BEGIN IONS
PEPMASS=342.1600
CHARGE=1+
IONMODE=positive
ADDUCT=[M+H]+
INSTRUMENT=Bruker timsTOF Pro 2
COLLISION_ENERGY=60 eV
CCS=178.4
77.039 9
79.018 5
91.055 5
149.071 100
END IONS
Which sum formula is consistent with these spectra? C14H23N5O3S
Compound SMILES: CN(C)S(=O)(=O)N1CCN(C(=O)c2cc3n(n2)CCCC3)CC1
